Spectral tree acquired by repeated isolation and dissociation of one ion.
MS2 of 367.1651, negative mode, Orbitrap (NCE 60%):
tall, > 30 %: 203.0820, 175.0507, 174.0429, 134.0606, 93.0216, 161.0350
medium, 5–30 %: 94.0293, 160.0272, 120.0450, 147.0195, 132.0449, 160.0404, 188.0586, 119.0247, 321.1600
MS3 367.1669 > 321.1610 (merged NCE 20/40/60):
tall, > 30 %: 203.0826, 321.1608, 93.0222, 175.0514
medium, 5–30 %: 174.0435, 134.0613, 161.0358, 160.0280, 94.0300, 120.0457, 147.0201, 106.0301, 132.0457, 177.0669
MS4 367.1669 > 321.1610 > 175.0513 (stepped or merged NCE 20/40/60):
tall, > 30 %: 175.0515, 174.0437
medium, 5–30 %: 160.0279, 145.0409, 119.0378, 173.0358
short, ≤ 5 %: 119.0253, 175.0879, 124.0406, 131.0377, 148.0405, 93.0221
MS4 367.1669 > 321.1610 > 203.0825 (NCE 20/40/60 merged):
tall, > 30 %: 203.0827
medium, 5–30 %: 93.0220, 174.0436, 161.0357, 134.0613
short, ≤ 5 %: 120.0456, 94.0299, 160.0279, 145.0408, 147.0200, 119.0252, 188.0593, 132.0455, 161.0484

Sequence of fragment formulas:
C21H23N2O4- -(CH2O2)-> C20H21N2O2- -(C11H14)-> C9H7N2O2-
C21H23N2O4- -(CH2O2)-> C20H21N2O2- -(C9H10)-> C11H11N2O2-
adduct: [M+HCOO]-
formula: C20H22N2O2
smiles: c1cccc(C2CC(N(C(=O)c3cncc(O)c3)C3CC3)C2)c1C
